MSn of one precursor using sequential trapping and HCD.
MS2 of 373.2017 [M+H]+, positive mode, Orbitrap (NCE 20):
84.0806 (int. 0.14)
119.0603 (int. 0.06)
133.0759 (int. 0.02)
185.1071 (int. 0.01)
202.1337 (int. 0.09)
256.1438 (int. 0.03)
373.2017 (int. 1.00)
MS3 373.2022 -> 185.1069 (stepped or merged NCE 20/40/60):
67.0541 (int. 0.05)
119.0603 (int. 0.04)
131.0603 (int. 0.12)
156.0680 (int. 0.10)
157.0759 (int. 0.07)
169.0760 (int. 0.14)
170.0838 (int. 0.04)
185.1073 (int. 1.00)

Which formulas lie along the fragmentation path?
C23H25N4O+ -(C11H12N2O)-> C12H13N2+
Elemental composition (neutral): C23H24N4O
Library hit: 1-[2-(1H-benzimidazol-2-yl)piperidin-1-yl]-3-(1H-indol-1-yl)propan-1-one
Which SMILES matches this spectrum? O=C(CCn1ccc2ccccc21)N1CCCCC1c1nc2ccccc2[nH]1
